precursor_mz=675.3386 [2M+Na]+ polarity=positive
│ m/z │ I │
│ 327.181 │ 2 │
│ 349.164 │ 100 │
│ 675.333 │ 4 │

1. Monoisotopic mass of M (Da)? 326.1743
2. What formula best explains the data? C18H22N4O2
3. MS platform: Bruker timsTOF Pro 2
4. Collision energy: 20 eV
5. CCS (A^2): 273.7
